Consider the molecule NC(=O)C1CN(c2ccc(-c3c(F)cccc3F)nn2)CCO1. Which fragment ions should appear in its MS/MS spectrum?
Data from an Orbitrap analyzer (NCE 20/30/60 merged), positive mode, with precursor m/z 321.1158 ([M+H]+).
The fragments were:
55.029 2
68.049 2
125.015 4
140.031 3
151.035 5
191.042 12
193.057 7
207.073 2
208.068 3
220.068 41
232.068 8
234.084 8
246.084 3
248.063 7
248.099 2
276.094 100
304.089 3
321.116 41
